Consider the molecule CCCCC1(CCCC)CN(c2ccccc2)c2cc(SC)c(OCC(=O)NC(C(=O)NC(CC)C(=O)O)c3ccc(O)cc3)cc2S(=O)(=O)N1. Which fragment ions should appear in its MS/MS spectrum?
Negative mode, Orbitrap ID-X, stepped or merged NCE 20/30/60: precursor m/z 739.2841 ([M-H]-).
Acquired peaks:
add_peak(190.0864, 100) "C11H12NO2-" | add_peak(123.0443, 51) | add_peak(133.0288, 41) | add_peak(234.0762, 17) | add_peak(95.0495, 6) | add_peak(188.0345, 4) | add_peak(147.0317, 3) | add_peak(121.0289, 2) | add_peak(162.0915, 2)
